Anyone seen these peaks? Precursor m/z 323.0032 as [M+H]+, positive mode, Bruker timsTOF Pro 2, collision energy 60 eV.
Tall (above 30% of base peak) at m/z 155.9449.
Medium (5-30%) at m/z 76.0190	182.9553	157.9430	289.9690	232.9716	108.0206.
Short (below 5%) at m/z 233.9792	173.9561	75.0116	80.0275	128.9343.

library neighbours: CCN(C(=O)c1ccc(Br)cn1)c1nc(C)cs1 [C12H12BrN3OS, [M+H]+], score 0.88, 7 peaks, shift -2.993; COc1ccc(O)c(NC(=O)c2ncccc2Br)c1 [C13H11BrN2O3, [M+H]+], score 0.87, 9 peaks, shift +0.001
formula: C13H11BrN2O3
fragments: 182.9553 C6H4BrN2+; 155.9449 C5H3BrN+; 76.0190 C5H2N+
smiles: COc1cccc(NC(=O)c2ccc(Br)cn2)c1O
